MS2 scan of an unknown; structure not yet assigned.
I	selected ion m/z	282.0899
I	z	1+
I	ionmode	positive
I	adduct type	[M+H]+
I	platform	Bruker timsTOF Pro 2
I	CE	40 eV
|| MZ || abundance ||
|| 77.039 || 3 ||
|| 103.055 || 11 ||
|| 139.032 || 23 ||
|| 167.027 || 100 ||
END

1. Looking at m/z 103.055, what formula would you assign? C8H7+
2. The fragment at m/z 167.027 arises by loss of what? C5H9NO2
3. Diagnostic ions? 77.039 = phenyl
4. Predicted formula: C14H16ClNO3
5. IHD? 7
6. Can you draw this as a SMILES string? Cc1cc(Cl)c(C(=O)NC2CC(C(=O)O)C2)cc1C
